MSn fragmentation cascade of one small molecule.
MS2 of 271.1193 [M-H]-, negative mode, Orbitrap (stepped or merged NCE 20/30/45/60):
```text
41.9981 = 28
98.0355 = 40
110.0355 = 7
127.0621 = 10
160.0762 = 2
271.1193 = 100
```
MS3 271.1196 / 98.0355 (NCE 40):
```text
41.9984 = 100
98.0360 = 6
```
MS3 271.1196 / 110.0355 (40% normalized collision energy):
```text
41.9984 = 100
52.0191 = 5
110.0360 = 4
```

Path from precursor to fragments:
C14H15N4O2-, minus C11H11NO gives C3H4N3O-
C14H15N4O2-, minus C10H11NO gives C4H4N3O-
Best-fit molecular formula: C14H16N4O2
Q: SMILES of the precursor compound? O=C(NCCc1n[nH]c(=O)[nH]1)C1CC1c1ccccc1
